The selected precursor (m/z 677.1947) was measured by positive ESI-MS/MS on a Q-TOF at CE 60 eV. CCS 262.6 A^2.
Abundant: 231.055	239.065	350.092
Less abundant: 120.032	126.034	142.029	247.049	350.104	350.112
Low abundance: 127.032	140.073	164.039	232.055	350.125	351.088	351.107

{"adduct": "[2M+Na]+", "neutral_mass": "327.1019", "formula": "C17H14FN3O3", "fragments": "142.029 C9H4NO+", "rdbe": "12", "name": "2-(4-fluorophenoxy)-N-(4-phenyl-1,2,5-oxadiazol-3-yl)propanamide", "smiles": "CC(Oc1ccc(F)cc1)C(=O)Nc1nonc1-c1ccccc1"}
